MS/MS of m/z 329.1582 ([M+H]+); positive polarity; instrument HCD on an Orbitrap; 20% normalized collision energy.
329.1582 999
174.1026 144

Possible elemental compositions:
C13H16N10O (+0.2 ppm), C15H19F3N4O (-0.5 ppm), C10H25N4O6P (-0.8 ppm), C16H24O7 (-3.9 ppm); 25 CHNOPSFCl formulas within 5 ppm
Empirical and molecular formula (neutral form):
C15H19F3N4O
What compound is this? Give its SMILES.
CN(C(=O)CCC(F)(F)F)C1CN(c2cc3c(nn2)CCC3)C1
